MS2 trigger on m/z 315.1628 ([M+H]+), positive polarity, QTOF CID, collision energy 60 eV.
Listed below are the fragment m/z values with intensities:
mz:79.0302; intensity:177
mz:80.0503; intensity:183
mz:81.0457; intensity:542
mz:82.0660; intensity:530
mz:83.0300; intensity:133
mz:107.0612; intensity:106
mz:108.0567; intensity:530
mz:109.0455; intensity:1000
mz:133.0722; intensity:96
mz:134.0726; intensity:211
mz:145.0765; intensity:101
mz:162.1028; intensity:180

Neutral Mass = 314.1543
Formula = C17H19FN4O
Diagnostic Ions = 109.0455 = fluorobenzyl
Groups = amide; benzene ring; piperidine; aryl fluoride
Smiles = c1(F)cccc(CNC(=O)C2CCN(c3cnccn3)CC2)c1
